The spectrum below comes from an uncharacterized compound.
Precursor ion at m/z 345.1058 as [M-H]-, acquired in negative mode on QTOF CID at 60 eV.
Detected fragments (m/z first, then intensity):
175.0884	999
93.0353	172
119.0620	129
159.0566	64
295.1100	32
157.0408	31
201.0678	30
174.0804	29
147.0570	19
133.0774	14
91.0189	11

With [M-H]- as the ion type, we get M = 345.1058 + 1.0073 = 346.1131.
Taking C18H16F2N2O3 from the 89 candidates at 10 ppm (+0.5 ppm error, RDBE 11).
How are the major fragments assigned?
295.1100 C17H15N2O3-, loss of CF2
159.0566 C9H7N2O-, loss of C9H8F2O2
157.0408 C9H5N2O-, loss of C9H10F2O2
Substructures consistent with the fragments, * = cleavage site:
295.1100 *Oc1ccccc1C(=O)Nc1ccc2c(c1)CCCC(=O)N2
The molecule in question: 2-(difluoromethoxy)-N-(2-oxo-2,3,4,5-tetrahydro-1H-1-benzazepin-7-yl)benzamide (C18H16F2N2O3), SMILES O=C1CCCc2cc(NC(=O)c3ccccc3OC(F)F)ccc2N1.
